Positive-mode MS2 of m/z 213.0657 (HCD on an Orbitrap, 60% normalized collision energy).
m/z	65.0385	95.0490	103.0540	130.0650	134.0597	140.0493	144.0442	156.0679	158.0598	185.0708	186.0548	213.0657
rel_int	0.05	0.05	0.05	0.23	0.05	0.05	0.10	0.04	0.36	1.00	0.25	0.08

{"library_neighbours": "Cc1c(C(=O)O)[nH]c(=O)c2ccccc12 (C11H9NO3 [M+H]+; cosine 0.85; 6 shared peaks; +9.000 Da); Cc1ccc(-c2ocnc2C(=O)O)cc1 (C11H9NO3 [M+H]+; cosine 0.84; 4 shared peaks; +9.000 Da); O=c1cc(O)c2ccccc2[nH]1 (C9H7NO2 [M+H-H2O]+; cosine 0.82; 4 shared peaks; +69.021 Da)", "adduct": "[M+H]+", "neutral_mass": "212.0586", "candidate_formulas": "C12H8N2O2 (-0.7 ppm), C9H12ClF3 (+2.2 ppm), C7H9ClN6 (+3.3 ppm)", "formula": "C12H8N2O2", "fragments": "185.0708 C11H9N2O+", "class": "Organoheterocyclic compounds > Benzoxazines", "groups": "aniline nitrogen, benzene ring", "smiles": "Nc1cc2nc3ccccc3oc-2cc1=O", "name": "2-Amino-3H-phenoxazin-3-one"}
